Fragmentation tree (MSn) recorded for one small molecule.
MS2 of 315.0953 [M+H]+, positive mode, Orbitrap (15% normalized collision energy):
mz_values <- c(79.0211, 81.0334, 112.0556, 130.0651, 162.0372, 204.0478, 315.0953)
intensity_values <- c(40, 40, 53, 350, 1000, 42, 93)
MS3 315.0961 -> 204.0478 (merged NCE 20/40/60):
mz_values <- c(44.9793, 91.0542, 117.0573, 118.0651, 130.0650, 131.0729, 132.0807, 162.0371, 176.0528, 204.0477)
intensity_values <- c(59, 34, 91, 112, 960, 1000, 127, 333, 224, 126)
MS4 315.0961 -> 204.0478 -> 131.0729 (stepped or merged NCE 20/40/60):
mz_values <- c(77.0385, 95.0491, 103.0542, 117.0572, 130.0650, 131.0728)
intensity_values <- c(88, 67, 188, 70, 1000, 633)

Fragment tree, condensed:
C17H16FN2OS+ -(C6H6FN)-> C11H10NOS+ -(C2HOS)-> C9H9N+
Question: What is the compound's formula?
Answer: C17H15FN2OS
Question: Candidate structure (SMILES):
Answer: Cc1[nH]c2ccccc2c1SCC(=O)Nc1ccc(F)cc1
